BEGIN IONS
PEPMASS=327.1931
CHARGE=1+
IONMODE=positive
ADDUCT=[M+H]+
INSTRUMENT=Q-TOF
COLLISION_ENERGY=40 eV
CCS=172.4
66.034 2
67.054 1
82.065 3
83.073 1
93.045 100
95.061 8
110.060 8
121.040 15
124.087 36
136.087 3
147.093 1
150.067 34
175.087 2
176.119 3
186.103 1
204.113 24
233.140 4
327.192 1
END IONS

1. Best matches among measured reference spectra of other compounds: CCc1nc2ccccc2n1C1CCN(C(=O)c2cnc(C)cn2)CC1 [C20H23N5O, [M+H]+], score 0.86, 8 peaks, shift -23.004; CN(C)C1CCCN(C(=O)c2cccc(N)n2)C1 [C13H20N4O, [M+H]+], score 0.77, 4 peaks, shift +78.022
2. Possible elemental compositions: C17H22N6O (+1.0 ppm), C22H24F2 (+3.7 ppm), C9H23FN8O4 (+9.8 ppm); 32 CHNOPSFCl formulas within 10 ppm
3. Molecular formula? C17H22N6O
4. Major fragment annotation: 204.113 C11H14N3O+; 150.067 C7H8N3O+; 124.087 C6H10N3+; 121.040 C6H5N2O+; 93.045 C5H5N2+
5. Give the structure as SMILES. C1CN(C(=O)c2ccnc(C)n2)CCC1N(C)c1ccc(C)nn1
